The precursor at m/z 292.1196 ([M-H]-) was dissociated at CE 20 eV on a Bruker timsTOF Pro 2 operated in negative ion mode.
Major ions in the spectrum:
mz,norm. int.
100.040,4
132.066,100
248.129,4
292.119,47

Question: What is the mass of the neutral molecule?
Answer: 293.1263
Question: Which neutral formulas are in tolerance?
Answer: C8H19N7O3S (-0.5 ppm), C15H19NO5 (+1.9 ppm), C8H16F5N5O (-2.1 ppm), C10H20ClN5O3 (+4.8 ppm), C13H24FNOS2 (-5.0 ppm); 22 CHNOPSFCl formulas within 10 ppm
Question: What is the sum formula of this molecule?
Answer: C15H19NO5
Question: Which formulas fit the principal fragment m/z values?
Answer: 248.129 C14H18NO3-, 132.066 C5H10NO3-, 100.040 C4H6NO2-
Question: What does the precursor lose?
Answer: CO2 (carbon dioxide) to 248.129
Question: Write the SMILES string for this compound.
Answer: COCCC(NC(=O)C1CCOc2ccccc21)C(=O)O
